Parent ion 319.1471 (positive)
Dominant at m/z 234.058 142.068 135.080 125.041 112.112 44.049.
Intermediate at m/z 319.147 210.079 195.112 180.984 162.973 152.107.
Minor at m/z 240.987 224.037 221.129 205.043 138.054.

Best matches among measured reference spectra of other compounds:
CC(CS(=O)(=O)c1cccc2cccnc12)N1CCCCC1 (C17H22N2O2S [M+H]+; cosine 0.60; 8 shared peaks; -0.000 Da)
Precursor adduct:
[M+H]+
Mass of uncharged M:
318.1402
Best-fit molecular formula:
C17H22N2O2S
Structure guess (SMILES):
COc1ccc(CCNC(=O)NC(C)Cc2cccs2)cc1
Which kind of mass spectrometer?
Orbitrap ID-X
Which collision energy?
NCE 20%
